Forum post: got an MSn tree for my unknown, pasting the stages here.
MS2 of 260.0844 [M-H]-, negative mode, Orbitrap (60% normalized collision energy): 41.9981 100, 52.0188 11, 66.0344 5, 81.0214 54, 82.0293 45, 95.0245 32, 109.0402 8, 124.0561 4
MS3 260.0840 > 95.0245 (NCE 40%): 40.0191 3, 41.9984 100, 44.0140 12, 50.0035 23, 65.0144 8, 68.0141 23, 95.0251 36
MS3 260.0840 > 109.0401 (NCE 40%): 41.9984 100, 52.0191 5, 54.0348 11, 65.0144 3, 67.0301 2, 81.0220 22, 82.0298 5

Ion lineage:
C13H11FN3O2- -(C9H8FNO)-> C4H3N2O-
C13H11FN3O2- -(C8H6FNO)-> C5H5N2O-
Formula:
C13H12FN3O2
Structure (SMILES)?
Cc1cc(NC(=O)Cn2cccnc2=O)ccc1F
